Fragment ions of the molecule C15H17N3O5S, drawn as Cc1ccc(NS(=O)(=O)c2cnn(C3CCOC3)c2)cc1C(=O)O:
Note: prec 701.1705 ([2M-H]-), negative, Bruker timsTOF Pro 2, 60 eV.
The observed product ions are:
INTENSE, > 30 %: m/z 236.0500 [C10H10N3O2S-]
MODERATE, 5–30 %: m/z 276.0814 [C13H14N3O2S-]; 306.0917 [C14H16N3O3S-]
FAINT, ≤ 5 %: m/z 137.0726 [C7H9N2O-]; 201.0334 [C7H9N2O3S-]
Ion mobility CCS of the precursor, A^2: 244.2
